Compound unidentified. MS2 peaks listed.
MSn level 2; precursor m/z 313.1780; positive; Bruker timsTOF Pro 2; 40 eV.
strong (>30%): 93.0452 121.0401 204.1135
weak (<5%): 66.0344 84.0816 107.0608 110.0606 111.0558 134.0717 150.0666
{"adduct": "[M+H]+", "fragments": "204.1135 C11H14N3O+; 121.0401 C6H5N2O+; 93.0452 C5H5N2+", "formula": "C16H20N6O", "rdbe": "10", "smiles": "Cc1cnc(C(=O)N2CCCC2Cn2cc(C3CC3)nn2)cn1"}
